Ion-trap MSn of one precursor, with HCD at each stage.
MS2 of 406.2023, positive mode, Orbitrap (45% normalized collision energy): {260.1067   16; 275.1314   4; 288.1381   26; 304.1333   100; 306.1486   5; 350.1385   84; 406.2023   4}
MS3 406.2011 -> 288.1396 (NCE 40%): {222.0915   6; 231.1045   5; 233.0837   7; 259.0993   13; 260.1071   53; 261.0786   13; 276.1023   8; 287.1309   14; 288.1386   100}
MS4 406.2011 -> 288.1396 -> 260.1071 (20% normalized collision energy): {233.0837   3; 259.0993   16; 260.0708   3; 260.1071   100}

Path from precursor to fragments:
C25H28NO4+ -(C5H10O3)-> C20H18NO+ -(C2H4)-> C18H14NO+
Which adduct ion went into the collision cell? [M+H]+
Which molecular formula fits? C25H27NO4
Resolved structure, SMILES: Cc1nc2ccccc2c(-c2ccc3c(c2)CCCO3)c1C(OC(C)(C)C)C(=O)O
